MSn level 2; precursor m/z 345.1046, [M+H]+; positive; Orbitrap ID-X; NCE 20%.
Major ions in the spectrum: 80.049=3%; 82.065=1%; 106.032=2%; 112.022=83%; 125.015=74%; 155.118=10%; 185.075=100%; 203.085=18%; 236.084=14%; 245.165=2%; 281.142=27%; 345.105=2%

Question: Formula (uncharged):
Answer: C15H21ClN2O3S
Question: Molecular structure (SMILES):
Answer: O=C(C1CCN(S(=O)(=O)Cc2ccc(Cl)cc2)CC1)N(C)C
